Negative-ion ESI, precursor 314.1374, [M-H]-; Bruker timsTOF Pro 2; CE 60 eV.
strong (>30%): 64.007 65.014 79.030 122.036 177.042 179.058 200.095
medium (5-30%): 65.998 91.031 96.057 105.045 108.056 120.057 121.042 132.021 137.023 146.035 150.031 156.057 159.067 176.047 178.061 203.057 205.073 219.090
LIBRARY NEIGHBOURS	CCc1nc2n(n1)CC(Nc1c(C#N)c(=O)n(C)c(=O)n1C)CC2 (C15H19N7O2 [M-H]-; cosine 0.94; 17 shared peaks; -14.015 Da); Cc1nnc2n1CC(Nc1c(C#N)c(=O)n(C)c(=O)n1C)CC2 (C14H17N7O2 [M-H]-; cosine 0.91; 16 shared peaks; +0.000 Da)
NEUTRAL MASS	315.1444
CANDIDATE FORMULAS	C16H20F3NO2 (+0.2 ppm), C14H17N7O2 (+1.0 ppm), C11H21ClF3N5 (+2.9 ppm), C13H21F4NO3 (-3.4 ppm), C13H22ClN5O2 (-4.8 ppm); 35 CHNOPSFCl formulas within 10 ppm
FORMULA	C14H17N7O2
PRECURSOR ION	C14H16N7O2-
FRAGMENTS	120.057 C6H6N3-, 96.057 C4H6N3-, 79.030 C4H3N2-, 65.014 C3HN2-, 64.007 C3N2-
SMILES	Cc1nc2n(n1)CC(Nc1c(C#N)c(=O)n(C)c(=O)n1C)CC2
